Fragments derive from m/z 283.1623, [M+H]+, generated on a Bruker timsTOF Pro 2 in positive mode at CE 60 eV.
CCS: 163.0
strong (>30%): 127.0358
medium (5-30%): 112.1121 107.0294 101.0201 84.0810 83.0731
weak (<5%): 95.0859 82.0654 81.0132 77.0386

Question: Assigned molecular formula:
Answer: C15H20F2N2O
Question: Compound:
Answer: 1-[3-(1-aminoethyl)piperidin-1-yl]-2-(3,4-difluorophenyl)ethan-1-one
Question: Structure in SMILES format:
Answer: CC(N)C1CCCN(C(=O)Cc2ccc(F)c(F)c2)C1
